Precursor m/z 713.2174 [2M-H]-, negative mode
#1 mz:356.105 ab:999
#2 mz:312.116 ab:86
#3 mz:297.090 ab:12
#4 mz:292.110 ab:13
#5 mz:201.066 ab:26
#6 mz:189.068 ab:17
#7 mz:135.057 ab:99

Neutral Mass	357.1125
Formula	C18H16FN3O4
Precursor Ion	C36H31F2N6O8-
Fragments	356.105 C18H15FN3O4-, 135.057 C7H7N2O-
Smiles	CN(C(=O)c1ccc(C(=O)O)nc1)C1CCN(c2ccccc2F)C1=O
Instrument	Bruker timsTOF Pro 2
Collision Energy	stepped 20/40/60 eV
Ccs	255.6
